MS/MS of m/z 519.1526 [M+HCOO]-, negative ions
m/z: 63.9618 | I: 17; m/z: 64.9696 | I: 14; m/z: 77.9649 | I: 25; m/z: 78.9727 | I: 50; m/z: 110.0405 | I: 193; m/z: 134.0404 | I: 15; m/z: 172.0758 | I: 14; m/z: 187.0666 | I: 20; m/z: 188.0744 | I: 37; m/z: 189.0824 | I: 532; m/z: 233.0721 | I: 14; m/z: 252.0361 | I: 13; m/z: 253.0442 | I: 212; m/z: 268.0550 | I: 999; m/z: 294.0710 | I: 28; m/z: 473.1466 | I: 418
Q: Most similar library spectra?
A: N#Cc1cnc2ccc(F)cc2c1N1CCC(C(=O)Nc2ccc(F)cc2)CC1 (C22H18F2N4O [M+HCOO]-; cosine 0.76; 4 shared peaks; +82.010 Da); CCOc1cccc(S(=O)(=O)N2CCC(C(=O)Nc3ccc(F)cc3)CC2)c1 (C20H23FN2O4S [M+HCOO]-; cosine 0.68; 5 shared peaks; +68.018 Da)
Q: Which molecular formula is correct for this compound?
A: C23H24F2N4O3S
Q: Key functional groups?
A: amide; sulfonamide; benzene ring; piperidine; pyrazole; aryl fluoride
Q: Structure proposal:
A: Cc1nn(-c2ccc(F)cc2)c(C)c1S(=O)(=O)N1CCC(C(=O)Nc2ccccc2F)CC1
Q: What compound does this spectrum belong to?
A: N-(2-fluorophenyl)-1-{[1-(4-fluorophenyl)-3,5-dimethyl-1H-pyrazol-4-yl]sulfonyl}piperidine-4-carboxamide
Q: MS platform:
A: Orbitrap ID-X
Q: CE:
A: stepped or merged NCE 15/20/60
